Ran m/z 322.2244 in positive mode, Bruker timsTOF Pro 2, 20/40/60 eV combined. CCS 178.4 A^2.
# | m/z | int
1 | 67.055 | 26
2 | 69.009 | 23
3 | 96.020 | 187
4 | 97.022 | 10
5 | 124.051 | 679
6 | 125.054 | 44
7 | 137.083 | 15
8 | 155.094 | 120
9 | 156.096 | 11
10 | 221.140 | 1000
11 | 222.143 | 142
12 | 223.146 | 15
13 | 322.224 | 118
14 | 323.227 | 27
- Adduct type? [M+H]+
- Suggest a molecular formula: C16H27N5O2
- Compound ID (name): 2-ethyl-N-[(1R,2S)-2-(3-methoxypyrrolidin-1-yl)cyclopentyl]-N-methyl-2H-1,2,3-triazole-4-carboxamide
- Candidate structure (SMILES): N(C)(C(=O)c1cnn(CC)n1)C1CCCC1N1CCC(OC)C1
